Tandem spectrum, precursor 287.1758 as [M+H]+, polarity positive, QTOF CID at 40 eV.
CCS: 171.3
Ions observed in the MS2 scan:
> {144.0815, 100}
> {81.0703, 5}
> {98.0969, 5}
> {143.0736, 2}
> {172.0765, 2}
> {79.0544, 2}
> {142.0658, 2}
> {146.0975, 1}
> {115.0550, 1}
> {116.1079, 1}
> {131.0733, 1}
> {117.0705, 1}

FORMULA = C17H22N2O2
GROUPS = amide; alcohol; benzene ring; indole
SMILES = Cc1ccc2c(CC(=O)NCC3CCCC3O)c[nH]c2c1
